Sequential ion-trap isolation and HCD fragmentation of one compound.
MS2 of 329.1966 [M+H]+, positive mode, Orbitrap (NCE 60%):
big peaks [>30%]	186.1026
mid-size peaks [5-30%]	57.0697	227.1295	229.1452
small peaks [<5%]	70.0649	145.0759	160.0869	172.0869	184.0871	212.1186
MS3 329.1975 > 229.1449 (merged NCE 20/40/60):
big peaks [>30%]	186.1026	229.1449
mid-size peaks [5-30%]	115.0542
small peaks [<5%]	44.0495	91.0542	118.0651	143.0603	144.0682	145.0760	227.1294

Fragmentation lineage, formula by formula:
C18H25N4O2+ -(C5H8O2)-> C13H17N4+
Formula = C18H24N4O2
Name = tert-butyl 4-(3-phenyl-1H-pyrazol-5-yl)piperazine-1-carboxylate
Smiles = CC(C)(C)OC(=O)N1CCN(c2cc(-c3ccccc3)[nH]n2)CC1
